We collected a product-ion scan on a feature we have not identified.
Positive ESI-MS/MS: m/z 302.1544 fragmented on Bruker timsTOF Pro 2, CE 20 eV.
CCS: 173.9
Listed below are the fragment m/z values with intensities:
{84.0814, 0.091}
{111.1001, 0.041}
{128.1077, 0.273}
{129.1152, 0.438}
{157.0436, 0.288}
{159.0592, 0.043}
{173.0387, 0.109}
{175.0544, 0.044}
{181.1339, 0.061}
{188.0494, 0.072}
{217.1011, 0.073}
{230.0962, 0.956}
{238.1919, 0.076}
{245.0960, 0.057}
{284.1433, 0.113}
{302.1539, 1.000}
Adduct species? [M+H]+
Which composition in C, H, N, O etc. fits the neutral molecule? C13H23N3O3S
Propose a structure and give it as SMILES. CC(C)n1cnc(S(=O)(=O)N2CC(C)OC(C)(C)C2)c1
